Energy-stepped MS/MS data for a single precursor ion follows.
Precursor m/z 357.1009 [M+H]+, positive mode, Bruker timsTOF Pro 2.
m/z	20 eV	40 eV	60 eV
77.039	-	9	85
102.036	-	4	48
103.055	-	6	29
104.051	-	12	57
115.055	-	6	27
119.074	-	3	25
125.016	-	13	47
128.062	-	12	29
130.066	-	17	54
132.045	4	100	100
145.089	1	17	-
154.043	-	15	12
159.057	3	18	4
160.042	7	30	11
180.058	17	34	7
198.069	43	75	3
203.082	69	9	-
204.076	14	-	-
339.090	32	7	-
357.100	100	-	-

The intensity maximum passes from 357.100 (C19H18ClN2O3+) at low energy to 132.045 (C8H6NO+) at high energy.
FRAGMENTS	339.090 C19H16ClN2O2+, 203.082 C11H11N2O2+, 198.069 C10H13ClNO+, 180.058 C10H11ClN+, 160.042 C9H6NO2+, 154.043 C8H9ClN+, 145.089 C10H11N+, 132.045 C8H6NO+
FORMULA	C19H17ClN2O3
SMILES	O=C(Cc1noc2ccccc12)N1CCOC(c2cccc(Cl)c2)C1
NAME	2-(1,2-benzoxazol-3-yl)-1-[2-(3-chlorophenyl)morpholin-4-yl]ethan-1-one
